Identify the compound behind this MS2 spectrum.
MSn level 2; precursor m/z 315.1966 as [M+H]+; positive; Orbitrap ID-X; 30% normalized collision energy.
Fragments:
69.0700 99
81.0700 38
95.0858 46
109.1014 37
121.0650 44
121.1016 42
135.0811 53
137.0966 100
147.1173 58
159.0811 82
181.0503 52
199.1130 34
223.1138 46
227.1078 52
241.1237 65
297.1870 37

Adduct [M+H]+ -> M = 315.1966 - 1.0073 = 314.1893 Da
The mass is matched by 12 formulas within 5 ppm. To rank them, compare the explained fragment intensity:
C20H26O3 +3.6 ppm, 89%
C13H26N6OS +1.4 ppm, 81%
C17H27FO4 0.0 ppm, 63%
C10H24F2N6O3 +4.9 ppm, 53%
C11H28FN4O3P +3.2 ppm, 38%
Best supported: C20H26O3, mass error +3.6 ppm, RDBE 8.
Main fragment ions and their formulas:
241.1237 C16H17O2+, loss of C4H10O
227.1078 C15H15O2+, loss of C5H12O
223.1138 C16H15O+, loss of C4H12O2
159.0811 C11H11O+, loss of C9H16O2
147.1173 C11H15+, loss of C9H12O3
137.0966 C9H13O+, loss of C11H14O2
135.0811 C9H11O+, loss of C11H16O2
95.0858 C7H11+, loss of C13H16O3
69.0700 C5H9+, loss of C15H18O3; prenyl cation
Fragment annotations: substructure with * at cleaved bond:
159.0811 *C=CC(C)=CC=CC(C)=CC(*)=O
137.0966 *C1=C(C)C(=O)CCC1(C)C
135.0811 *C1=C(C)C(=O)CCC1(C)C
69.0700 *CCC(*)(C)C
The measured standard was 4-Oxoretinoic acid (C20H26O3), SMILES CC(C=CC1=C(C)C(=O)CCC1(C)C)=CC=CC(C)=CC(=O)O.
